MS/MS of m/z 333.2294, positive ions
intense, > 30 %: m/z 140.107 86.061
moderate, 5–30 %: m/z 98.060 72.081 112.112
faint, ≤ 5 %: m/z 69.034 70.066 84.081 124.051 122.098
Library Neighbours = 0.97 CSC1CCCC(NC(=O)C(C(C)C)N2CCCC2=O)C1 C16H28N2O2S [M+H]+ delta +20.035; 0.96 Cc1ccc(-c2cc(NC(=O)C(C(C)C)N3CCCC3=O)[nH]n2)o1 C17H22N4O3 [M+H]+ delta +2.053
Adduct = [M+H]+
Candidate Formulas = C18H28N4O2 (+2.7 ppm), C17H32O6 (+6.7 ppm), C11H25FN10O (+7.3 ppm), C15H32N4O2S (-7.4 ppm), C13H26F2N8 (-8.2 ppm); 14 CHNOPSFCl formulas within 10 ppm
Formula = C18H28N4O2
Groups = amide; lactam; pyrazole
Smiles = Cc1c(NC(=O)C(C(C)C)N2CCCC2=O)cnn1C1CCCC1
Instrument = Bruker timsTOF Pro 2
Collision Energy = 60 eV
Ccs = 185.3
